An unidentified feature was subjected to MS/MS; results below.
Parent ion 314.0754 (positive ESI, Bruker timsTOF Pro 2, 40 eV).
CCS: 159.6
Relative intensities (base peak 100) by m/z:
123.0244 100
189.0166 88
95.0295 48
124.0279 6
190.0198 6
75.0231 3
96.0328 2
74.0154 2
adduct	[M+H]+
neutral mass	313.0674
fragments	189.0166 C8H4F3O2+, 123.0244 C7H4FO+, 75.0231 C6H3+
formula	C13H10F3N3O3
groups	amide, benzene ring, trifluoromethyl
smiles	Cn1ccnc(NC(=O)c2ccccc2OC(F)(F)F)c1=O
